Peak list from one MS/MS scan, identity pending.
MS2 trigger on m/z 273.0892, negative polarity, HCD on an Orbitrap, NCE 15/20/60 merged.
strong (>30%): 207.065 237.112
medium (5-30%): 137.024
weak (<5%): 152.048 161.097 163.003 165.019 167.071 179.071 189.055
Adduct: [M+Cl]-
Neutral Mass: 238.1205
Precursor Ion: C13H18ClO4-
Fragments: 237.112 C13H17O4-, 207.065 C11H11O4-, 137.024 C7H5O3-
Neutral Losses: ClH (hydrogen chloride) to 237.112
Formula: C13H18O4
Rdbe: 5
Class: Organic oxygen compounds > Organooxygen compounds > Carbonyl compounds
Np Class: Polyketides; Phloroglucinols; Acyl phloroglucinols
Groups: ketone; phenol; methoxy; benzene ring
Smiles: CCCC(=O)c1c(OC)cc(O)c(CC)c1O
Name: Deoxyphomalone
Reported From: Leptosphaeria etheridgei
